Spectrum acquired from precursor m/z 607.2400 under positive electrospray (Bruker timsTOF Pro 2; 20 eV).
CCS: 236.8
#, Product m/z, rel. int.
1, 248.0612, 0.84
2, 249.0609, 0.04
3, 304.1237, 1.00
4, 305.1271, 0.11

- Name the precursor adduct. [2M+H]+
- what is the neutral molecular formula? C14H17N5OS
- Structural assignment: CC(C)(C)n1nnnc1SCCOc1cccc(C#N)c1
